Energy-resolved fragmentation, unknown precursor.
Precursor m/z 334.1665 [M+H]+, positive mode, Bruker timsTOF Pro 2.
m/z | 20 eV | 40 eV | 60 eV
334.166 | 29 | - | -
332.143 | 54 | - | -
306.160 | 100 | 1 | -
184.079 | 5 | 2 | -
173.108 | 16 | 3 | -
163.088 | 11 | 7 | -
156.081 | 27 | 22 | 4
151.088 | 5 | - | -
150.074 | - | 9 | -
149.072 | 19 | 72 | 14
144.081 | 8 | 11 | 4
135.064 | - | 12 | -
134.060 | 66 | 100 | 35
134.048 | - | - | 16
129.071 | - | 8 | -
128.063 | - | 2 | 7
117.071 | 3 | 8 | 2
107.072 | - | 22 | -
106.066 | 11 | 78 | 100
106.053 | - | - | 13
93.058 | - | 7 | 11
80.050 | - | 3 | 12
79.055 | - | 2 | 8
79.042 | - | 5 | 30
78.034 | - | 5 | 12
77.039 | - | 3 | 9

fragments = 173.108 C11H13N2+, 163.088 C9H11N2O+, 149.072 C8H9N2O+, 134.060 C8H8NO+, 106.066 C7H8N+, 93.058 C6H7N+, 80.050 C5H6N+, 79.042 C5H5N+
formula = C19H19N5O
smiles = O=C(CCc1cccnc1)N1CC(n2cc(-c3ccccc3)nn2)C1
